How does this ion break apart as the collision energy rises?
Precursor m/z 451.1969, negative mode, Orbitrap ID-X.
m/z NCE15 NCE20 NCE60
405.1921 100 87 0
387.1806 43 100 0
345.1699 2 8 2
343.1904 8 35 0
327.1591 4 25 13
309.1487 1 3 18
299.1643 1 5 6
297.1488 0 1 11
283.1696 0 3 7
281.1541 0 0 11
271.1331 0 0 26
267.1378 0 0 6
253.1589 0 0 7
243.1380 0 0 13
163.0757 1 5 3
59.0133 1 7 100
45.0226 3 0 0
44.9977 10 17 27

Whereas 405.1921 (C22H29O7-) is the most intense fragment under gentle conditions, 59.0133 (C2H3O2-) prevails under harsh ones.
- State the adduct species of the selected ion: [M+HCOO]-
- Formula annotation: C22H30O7
- Which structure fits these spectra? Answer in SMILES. C=C1C(=O)C23C(O)C1CCC2C12COC3(O)C(O)C1C(C)(C)CCC2OC(C)=O
- Title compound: Lasiokaurin
